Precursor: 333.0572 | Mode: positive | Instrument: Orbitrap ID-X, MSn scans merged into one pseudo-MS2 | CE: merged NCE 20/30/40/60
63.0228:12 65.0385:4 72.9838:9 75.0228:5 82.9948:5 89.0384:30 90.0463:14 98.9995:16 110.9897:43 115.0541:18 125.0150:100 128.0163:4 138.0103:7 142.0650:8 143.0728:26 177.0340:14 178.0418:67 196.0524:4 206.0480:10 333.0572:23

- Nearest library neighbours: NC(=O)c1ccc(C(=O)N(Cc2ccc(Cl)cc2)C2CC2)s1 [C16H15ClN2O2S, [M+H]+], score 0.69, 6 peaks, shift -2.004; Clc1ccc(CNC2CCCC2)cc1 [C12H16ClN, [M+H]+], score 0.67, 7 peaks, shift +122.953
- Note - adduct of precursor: [M+H]+
- Candidate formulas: C15H13ClN4OS (+0.2 ppm), C8H12F4N6S2 (-0.5 ppm), C18H14F2S2 (-1.7 ppm), C13H9FN6O2S (+2.3 ppm), C9H14F2N2O7S (+2.8 ppm); 50 CHNOPSFCl formulas within 5 ppm
- Write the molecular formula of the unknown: C15H13ClN4OS
- Which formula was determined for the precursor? C15H14ClN4OS+
- Proposed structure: O=C(NCc1cn(Cc2ccccc2Cl)nn1)c1cccs1
